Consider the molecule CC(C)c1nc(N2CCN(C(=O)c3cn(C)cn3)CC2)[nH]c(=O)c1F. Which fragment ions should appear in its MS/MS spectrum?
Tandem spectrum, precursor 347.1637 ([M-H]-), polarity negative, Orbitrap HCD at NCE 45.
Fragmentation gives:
add_peak(41.998, 77) (CNO-) | add_peak(67.030, 7) (C3H3N2-) | add_peak(99.019, 5) | add_peak(124.051, 100) | add_peak(134.048, 5) | add_peak(161.035, 16) | add_peak(177.053, 12) | add_peak(178.061, 16) | add_peak(194.073, 5) | add_peak(196.088, 87) | add_peak(222.104, 60) | add_peak(347.163, 41) (C16H20FN6O2-)
